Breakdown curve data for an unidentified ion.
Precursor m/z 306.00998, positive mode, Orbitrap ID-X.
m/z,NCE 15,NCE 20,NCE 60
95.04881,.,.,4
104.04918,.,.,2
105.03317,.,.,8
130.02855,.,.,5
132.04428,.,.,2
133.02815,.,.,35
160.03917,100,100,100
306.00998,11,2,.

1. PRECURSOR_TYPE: [M+H]+
2. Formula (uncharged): C13H8ClN3O2S
3. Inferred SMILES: O=C1c2ccccc2C(=O)N1CSc1ccc(Cl)nn1
